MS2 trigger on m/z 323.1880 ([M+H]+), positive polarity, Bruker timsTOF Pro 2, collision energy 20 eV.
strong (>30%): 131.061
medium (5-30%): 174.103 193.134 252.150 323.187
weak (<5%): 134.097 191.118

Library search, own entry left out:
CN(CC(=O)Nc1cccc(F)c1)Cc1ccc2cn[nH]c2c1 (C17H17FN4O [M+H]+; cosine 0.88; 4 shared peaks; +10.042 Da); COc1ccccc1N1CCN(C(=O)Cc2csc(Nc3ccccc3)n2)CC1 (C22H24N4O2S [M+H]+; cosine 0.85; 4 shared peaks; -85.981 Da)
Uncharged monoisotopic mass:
322.1794
Formulas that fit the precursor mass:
C9H23FN10S (-1.4 ppm), C19H22N4O (+4.2 ppm), C14H28FN2O3P (-4.5 ppm), C19H30S2 (+5.7 ppm), C16H28F2O2S (+9.1 ppm); 24 CHNOPSFCl formulas within 10 ppm
Candidate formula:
C19H22N4O
Proposed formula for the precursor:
C19H23N4O+
Assign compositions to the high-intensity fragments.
193.134 C11H17N2O+; 174.103 C10H12N3+; 131.061 C8H7N2+
Translate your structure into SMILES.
CCc1ccccc1NC(=O)CN(C)Cc1ccc2cn[nH]c2c1
